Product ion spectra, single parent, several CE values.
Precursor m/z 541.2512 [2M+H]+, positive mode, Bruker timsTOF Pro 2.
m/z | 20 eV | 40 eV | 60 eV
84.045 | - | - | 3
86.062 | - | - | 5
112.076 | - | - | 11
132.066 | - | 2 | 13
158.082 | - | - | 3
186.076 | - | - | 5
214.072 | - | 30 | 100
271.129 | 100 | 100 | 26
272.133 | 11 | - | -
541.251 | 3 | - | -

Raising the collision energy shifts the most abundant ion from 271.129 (C12H19N2O5+) to 214.072 (C9H12NO5+).
1. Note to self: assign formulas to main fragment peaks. 271.129 C12H19N2O5+; 214.072 C9H12NO5+; 132.066 C5H10NO3+; 112.076 C6H10NO+
2. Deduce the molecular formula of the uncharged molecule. C12H18N2O5
3. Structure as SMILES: CCN1CC(C(=O)N2CCOC(C(=O)O)C2)CC1=O
